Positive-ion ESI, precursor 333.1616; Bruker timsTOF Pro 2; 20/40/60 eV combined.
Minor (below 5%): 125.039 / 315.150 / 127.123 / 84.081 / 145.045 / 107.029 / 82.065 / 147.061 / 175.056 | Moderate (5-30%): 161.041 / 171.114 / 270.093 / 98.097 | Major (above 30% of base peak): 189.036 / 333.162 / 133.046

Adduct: [M+H]+
Formula: C18H21FN2O3
Smiles: C1N(C(=O)c2occc2-c2ccc(F)cc2)CCC1(O)CN(C)C
Name: 3-[(dimethylamino)methyl]-1-[3-(4-fluorophenyl)furan-2-carbonyl]pyrrolidin-3-ol
